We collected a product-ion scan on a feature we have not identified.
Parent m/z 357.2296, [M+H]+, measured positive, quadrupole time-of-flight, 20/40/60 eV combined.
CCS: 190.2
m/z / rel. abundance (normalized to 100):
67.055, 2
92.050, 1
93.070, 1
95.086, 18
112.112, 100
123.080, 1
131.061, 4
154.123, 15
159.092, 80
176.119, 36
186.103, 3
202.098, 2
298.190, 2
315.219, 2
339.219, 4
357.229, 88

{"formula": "C20H28N4O2", "groups": "amide; benzene ring; imidazole", "smiles": "CC(=O)NC1(C(=O)NCCCc2nc3ccccc3[nH]2)CCC(C)CC1"}
